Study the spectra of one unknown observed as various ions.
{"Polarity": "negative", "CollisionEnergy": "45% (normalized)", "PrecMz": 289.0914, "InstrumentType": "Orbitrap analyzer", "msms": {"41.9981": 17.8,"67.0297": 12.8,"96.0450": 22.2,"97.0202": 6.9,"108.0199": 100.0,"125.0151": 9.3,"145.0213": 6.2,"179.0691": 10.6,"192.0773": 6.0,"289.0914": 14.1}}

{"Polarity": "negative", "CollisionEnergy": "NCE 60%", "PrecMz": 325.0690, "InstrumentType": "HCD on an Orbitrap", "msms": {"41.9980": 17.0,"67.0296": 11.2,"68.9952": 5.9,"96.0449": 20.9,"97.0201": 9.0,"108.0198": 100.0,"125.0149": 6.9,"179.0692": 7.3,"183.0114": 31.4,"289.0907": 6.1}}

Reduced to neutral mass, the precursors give 290.0987 from 289.0914 as [M-H]-, 290.0996 from 325.0690 as [M+Cl]-.
1. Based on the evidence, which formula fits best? C11H13F3N4O2
2. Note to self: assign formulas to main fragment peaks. from the [M+Cl]- precursor, 289.0907 C11H12F3N4O2-, 108.0198 C4H2N3O-, 96.0449 C5H6NO-, 67.0296 C3H3N2-, 41.9980 CNO-
3. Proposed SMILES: O=C1CCCC(C(=O)Nc2cnn(CC(F)(F)F)c2)N1
